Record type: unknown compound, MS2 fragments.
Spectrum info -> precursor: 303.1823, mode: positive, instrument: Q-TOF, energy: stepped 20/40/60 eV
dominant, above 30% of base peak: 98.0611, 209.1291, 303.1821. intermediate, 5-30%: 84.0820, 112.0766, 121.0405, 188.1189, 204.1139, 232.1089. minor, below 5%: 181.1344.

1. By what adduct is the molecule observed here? [M+H]+
2. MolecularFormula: C16H22N4O2
3. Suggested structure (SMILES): O=C(Nc1cccnc1)C1CCCN(C(=O)N2CCCC2)C1
